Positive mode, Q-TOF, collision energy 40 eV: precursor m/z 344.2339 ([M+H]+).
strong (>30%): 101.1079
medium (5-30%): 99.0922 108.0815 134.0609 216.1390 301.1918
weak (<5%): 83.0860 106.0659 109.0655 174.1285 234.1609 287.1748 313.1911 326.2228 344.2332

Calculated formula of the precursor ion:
C20H30N3O2+
Label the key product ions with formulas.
301.1918 C18H25N2O2+; 234.1609 C13H20N3O+; 216.1390 C14H18NO+; 134.0609 C8H8NO+; 108.0815 C7H10N+; 106.0659 C7H8N+; 101.1079 C5H13N2+; 99.0922 C5H11N2+
Determine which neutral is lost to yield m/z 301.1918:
C2H5N
What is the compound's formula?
C20H29N3O2
In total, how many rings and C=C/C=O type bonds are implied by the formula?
8
Groups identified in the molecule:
amide, tertiary amine, benzene ring, piperazine
Identify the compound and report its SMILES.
CN1CCN(C(=O)Cc2cccc(NC(=O)CC3CCCC3)c2)CC1
